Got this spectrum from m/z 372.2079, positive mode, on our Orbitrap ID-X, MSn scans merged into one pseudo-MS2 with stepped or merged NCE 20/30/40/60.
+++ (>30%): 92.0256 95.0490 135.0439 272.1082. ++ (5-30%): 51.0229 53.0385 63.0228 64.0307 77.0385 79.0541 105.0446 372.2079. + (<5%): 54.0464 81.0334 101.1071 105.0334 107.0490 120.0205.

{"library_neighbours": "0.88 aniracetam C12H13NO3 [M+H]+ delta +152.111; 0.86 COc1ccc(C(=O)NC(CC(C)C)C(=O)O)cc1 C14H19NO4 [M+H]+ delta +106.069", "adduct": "[M+H]+", "candidate_formulas": "C21H26FN3O2 (-0.8 ppm), C18H27F2N3O3 (-3.8 ppm), C14H31F2N5S2 (+4.7 ppm); 23 CHNOPSFCl formulas within 5 ppm", "formula": "C21H26FN3O2", "diagnostic_ions": "135.0439 = methylenedioxybenzyl or methoxybenzoyl; 105.0334 = benzoyl; 77.0385 = phenyl", "groups": "amide; methoxy; tertiary amine; benzene ring; piperazine; aryl fluoride", "smiles": "COc1ccccc1C(=O)NCC(c1ccc(F)cc1)N1CCN(C)CC1"}
